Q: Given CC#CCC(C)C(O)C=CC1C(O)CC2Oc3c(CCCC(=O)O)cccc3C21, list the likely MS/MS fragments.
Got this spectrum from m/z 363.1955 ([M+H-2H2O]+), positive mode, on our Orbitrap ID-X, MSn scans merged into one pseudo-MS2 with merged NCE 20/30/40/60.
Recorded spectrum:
91.054 (20, C7H7+), 105.070 (26, C8H9+), 115.054 (33, C9H7+), 128.062 (25, C10H8+), 129.070 (20, C10H9+), 141.070 (37, C11H9+), 142.078 (39, C11H10+), 145.101 (79, C11H13+), 152.062 (56, C12H8+), 153.070 (23, C12H9+), 157.101 (53, C12H13+), 161.060 (21, C10H9O2+), 165.070 (35, C13H9+), 171.081 (29, C12H11O+), 183.117 (50, C14H15+), 189.070 (43, C15H9+), 217.086 (100, C13H13O3+), 226.078 (19), 345.185 (19, C24H25O2+), 363.196 (34, C24H27O3+)
